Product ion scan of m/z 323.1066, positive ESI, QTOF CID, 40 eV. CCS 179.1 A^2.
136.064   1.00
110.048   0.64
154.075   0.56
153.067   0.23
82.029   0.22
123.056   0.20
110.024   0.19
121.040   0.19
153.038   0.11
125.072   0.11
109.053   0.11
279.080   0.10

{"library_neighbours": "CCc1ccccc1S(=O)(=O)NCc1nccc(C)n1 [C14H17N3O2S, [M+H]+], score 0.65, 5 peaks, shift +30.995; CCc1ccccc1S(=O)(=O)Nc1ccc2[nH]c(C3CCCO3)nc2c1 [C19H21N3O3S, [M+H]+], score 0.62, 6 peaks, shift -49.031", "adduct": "[M+H]+", "neutral_mass": "322.0987", "formula": "C15H18N2O4S", "groups": "alcohol, sulfonamide, benzene ring, pyridine", "smiles": "Cc1ccc(S(=O)(=O)Nc2ccc(=O)n(CCO)c2)cc1C"}
